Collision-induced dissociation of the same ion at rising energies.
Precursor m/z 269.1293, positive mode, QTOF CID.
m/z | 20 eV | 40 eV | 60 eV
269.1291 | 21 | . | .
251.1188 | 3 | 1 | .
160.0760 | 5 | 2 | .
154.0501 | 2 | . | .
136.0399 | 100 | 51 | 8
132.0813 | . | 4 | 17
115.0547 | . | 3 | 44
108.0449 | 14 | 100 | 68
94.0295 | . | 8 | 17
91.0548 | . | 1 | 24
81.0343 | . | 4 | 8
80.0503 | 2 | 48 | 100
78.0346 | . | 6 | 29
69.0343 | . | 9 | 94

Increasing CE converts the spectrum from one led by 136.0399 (C7H6NO2+) to one led by 80.0503 (C5H6N+).
1. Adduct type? [M+H]+
2. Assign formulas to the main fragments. 136.0399 C7H6NO2+; 132.0813 C9H10N+; 115.0547 C9H7+; 108.0449 C6H6NO+; 94.0295 C5H4NO+; 91.0548 C7H7+; 80.0503 C5H6N+; 78.0346 C5H4N+
3. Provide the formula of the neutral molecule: C16H16N2O2
4. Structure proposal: C1CCc2ccc(NC(=O)c3ncoc3C3CC3)cc21
